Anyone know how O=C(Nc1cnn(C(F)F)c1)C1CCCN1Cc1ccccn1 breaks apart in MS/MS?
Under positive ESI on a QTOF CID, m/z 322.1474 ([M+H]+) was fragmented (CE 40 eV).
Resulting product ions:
mz: 92.0501; relInt: 13.6
mz: 93.0574; relInt: 6.1
mz: 94.0654; relInt: 3.3; ion: C6H8N+
mz: 106.0656; relInt: 2.3; ion: C7H8N+
mz: 144.0813; relInt: 5.3; ion: C10H10N+
mz: 161.1078; relInt: 100.0; ion: C10H13N2+
Ion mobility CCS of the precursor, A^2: 177.0
